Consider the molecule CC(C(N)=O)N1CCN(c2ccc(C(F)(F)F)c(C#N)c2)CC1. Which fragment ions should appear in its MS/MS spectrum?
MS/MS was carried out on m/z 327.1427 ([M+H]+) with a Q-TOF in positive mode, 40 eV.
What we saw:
- 84.081 0.32 C5H10N+
- 193.058 0.06
- 197.033 0.26 C9H4F3N2+
- 205.058 0.08 C11H7F2N2+
- 213.127 0.07
- 225.064 0.55 C11H8F3N2+
- 253.083 0.44
- 282.122 1.00 C14H15F3N3+
